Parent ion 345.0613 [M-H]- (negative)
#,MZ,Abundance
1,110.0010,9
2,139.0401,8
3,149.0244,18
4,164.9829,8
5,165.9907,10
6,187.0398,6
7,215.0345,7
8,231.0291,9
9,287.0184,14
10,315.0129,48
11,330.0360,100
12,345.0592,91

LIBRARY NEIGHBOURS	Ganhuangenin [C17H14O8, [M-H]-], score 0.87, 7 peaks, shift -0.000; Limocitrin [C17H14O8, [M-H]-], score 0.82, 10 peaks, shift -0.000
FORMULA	C17H14O8
GROUPS	phenol; methoxy; benzene ring
SMILES	COc1c(O)cc2oc(-c3ccc(O)c(O)c3)c(OC)c(=O)c2c1O
NAME	Axillarin
REPORTED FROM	Artemisia annua, Iva hayesiana, Iva axillaris and others
INSTRUMENT	Orbitrap ID-X
COLLISION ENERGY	NCE 20/30/60 merged
